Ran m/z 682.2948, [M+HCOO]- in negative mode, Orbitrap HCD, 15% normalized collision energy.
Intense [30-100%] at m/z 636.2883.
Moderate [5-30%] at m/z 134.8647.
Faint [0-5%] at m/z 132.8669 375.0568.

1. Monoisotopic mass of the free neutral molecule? 637.2974
2. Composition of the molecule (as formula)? C38H43N3O4S
3. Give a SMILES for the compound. c1cc(C)cnc1COc1ccc2c(c1)c(SC(C)(C)C)c(CC(C)(C)C(=O)O)n2Cc1ccc(-c2ccc(OCC)nc2)cc1
4. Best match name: Fiboflapon
